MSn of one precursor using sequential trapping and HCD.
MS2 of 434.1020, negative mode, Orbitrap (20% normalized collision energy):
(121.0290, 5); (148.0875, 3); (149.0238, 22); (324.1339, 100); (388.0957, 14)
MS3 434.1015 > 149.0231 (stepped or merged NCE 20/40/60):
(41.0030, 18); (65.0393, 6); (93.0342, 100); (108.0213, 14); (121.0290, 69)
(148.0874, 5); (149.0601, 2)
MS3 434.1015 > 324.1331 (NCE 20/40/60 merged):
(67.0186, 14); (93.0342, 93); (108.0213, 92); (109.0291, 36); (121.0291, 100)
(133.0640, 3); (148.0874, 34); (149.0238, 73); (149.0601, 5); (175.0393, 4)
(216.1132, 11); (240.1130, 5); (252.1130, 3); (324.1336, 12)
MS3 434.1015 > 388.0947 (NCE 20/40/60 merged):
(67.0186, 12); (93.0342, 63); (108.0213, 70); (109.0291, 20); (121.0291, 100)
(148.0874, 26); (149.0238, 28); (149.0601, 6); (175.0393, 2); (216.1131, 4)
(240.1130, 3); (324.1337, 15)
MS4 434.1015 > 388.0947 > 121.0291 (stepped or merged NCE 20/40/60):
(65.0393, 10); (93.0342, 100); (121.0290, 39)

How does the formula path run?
C19H20N3O7S- -(CH2O2)-> C18H18N3O5S- -(C11H13N3O3S)-> C7H5O2-
1. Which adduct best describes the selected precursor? [M+HCOO]-
2. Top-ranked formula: C18H19N3O5S
3. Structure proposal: CC1Oc2ccccc2OC1C(=O)Nc1ccc2c(c1)N(C)S(=O)(=O)N2C
